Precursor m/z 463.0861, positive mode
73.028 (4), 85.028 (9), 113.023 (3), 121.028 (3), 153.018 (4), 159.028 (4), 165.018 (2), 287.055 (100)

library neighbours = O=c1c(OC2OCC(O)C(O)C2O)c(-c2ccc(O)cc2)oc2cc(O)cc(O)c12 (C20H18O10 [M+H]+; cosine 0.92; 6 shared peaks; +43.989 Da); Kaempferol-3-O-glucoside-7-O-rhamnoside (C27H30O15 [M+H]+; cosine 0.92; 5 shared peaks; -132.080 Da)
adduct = [M+H]+
candidate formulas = C20H19ClF4N2O2S (-0.8 ppm), C21H18O12 (-2.2 ppm), C19H25ClFN2O2PS2 (+4.5 ppm), C19H24Cl2F4O2S (-4.8 ppm); 213 CHNOPSFCl formulas within 5 ppm
formula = C21H18O12
class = Flavonoids
np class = Shikimates and Phenylpropanoids > Flavonoids
groups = carboxylic acid; phenol; alcohol; glycoside; benzene ring
name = Kaempferol 3-O-glucuronide
smiles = O=C(O)C1OC(Oc2c(-c3ccc(O)cc3)oc3cc(O)cc(O)c3c2=O)C(O)C(O)C1O
reported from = Centella asiatica, Phaseolus vulgaris, Foeniculum vulgare, Centella erecta, among others
instrument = Orbitrap ID-X
collision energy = NCE 15/20/60 merged
